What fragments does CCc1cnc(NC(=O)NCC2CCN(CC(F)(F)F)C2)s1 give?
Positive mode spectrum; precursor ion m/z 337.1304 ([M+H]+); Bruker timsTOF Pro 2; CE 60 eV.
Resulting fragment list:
# Big peaks, > 30 %
155.028, 166.085
# Mid-size peaks, 5–30 %
85.011, 85.970, 87.026, 102.038, 110.022, 112.010, 112.038, 114.025, 126.997, 129.049, 138.053, 140.005, 157.024, 164.069
